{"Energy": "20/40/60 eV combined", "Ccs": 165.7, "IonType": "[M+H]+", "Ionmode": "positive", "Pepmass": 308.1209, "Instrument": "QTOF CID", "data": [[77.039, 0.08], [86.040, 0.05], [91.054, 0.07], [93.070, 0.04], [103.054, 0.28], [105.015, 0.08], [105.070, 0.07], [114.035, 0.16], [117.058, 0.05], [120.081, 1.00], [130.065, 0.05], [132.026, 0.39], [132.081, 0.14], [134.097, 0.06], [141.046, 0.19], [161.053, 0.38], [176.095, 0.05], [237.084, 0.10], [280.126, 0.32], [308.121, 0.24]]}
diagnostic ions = 91.054 = benzyl/tropylium; 77.039 = phenyl
formula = C15H15F2N3O2
groups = lactam; tertiary amine; benzene ring; piperazine
smiles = C1(=O)CN(Cc2ncoc2C(F)F)C(c2ccccc2)CN1
